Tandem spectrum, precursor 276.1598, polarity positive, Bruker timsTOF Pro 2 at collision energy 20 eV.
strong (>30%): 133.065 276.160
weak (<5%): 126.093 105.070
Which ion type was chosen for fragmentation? [M+H]+
How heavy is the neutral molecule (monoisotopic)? 275.1521
Candidate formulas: C16H21NO3 (+1.4 ppm), C14H23F2NS (+2.2 ppm), C13H22FNO4 (-2.8 ppm), C11H22ClN5O (+4.5 ppm), C9H18FN7O2 (+7.0 ppm); 9 CHNOPSFCl formulas within 10 ppm
Based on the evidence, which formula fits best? C16H21NO3
Deduced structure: Cc1ccc(C(=O)N2CCC(C(=O)O)C(C)C2)cc1C
